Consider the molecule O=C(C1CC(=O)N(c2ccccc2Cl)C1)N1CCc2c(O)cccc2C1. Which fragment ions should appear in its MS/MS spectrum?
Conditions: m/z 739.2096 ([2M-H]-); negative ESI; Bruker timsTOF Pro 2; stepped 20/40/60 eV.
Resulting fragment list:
98.0249 5
212.0721 3
230.0823 40
369.1019 100
